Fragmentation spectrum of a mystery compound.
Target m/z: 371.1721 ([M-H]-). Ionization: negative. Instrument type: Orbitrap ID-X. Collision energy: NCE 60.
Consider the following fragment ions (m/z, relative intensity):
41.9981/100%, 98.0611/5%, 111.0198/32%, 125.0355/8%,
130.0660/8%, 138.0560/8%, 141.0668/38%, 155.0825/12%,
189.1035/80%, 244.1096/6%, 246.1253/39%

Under [M-H]-, neutral M equals 371.1721 + 1.0073 = 372.1794 Da.
Of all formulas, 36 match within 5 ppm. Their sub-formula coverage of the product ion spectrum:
C19H24N4O4 -1.0 ppm, 68%
C14H25ClN8O2 +1.3 ppm, 70%
C13H25N8O3P +1.8 ppm, 70%
C12H24N10O2S -2.9 ppm, 70%
C12H21FN10O3 +3.1 ppm, 70%
Equal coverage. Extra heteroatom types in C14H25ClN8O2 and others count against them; C19H24N4O4 stands (-1.0 ppm, RDBE 10).
Observed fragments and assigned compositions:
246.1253 C13H16N3O2-, loss of C6H7NO2
189.1035 C11H13N2O-, loss of C8H10N2O3
155.0825 C7H11N2O2-, loss of C12H12N2O2
141.0668 C6H9N2O2-, loss of C13H14N2O2
138.0560 C7H8NO2-, loss of C12H15N3O2
130.0660 C9H8N-, loss of C10H15N3O4
125.0355 C5H5N2O2-, loss of C14H18N2O2
111.0198 C4H3N2O2-, loss of C15H20N2O2
41.9981 CNO-, loss of C18H23N3O3; cyanate
Here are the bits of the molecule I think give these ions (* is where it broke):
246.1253 *N(*)CC(=O)Nc1ccc2c(c1)CCCN2C(C)=O
189.1035 *Nc1ccc2c(c1)CCCN2C(C)=O
155.0825 *CN1C(=O)NC(C)(CC)C1=O
141.0668 *N1C(=O)NC(C)(CC)C1=O
Identified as CCC1(C)NC(=O)N(CC(=O)Nc2ccc3c(c2)CCCN3C(C)=O)C1=O (molecular formula C19H24N4O4).
